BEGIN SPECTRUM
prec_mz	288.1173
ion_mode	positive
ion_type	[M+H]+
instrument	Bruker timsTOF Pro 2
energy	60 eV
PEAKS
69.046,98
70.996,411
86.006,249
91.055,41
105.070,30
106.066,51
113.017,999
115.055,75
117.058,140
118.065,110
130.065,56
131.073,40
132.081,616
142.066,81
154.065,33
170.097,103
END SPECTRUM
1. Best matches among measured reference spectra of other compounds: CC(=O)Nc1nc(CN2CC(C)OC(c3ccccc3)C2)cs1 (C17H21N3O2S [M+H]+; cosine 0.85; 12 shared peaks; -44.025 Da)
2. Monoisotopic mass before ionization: 287.1092
3. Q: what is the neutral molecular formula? C15H17N3OS
4. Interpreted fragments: 132.081 C9H10N+; 113.017 C4H5N2S+; 86.006 C3H4NS+
5. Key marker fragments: 91.055 = benzyl/tropylium
6. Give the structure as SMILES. CC(=O)Nc1nc(CN2CCCc3ccccc32)cs1
